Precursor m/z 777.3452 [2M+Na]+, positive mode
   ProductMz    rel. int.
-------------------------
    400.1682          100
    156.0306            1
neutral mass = 377.1773
formula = C19H27N3O3S
precursor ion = C38H54N6NaO6S2+
instrument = Bruker timsTOF Pro 2
collision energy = 60 eV
ccs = 274.6
